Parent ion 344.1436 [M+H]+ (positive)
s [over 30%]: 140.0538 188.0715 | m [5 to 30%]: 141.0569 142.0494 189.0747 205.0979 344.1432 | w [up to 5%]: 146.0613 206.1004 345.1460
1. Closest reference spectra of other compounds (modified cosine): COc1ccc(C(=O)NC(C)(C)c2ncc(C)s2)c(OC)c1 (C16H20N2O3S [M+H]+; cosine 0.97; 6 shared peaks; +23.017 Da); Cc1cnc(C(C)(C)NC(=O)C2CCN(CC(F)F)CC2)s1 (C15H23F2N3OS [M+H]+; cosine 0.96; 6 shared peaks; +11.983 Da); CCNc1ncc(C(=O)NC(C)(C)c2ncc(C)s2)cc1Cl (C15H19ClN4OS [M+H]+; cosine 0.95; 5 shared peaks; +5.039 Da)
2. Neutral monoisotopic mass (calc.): 343.1354
3. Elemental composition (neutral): C18H21N3O2S
4. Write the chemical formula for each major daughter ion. 205.0979 C11H13N2O2+, 188.0715 C11H10NO2+, 140.0538 C7H10NS+
5. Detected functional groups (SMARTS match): amide; benzene ring; thiazole
6. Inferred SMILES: CC(=O)N1CCc2cc(C(=O)NC(C)(C)c3nc(C)cs3)ccc21
7. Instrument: Bruker timsTOF Pro 2
8. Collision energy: 20 eV
9. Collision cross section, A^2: 188.2
